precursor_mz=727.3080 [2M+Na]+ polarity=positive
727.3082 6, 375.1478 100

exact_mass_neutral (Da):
352.1587
Which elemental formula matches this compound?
C21H21FN2O2
What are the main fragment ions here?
375.1478 C21H21FN2NaO2+
Which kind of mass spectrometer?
Bruker timsTOF Pro 2
Collision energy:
20 eV
CCS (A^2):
262.5
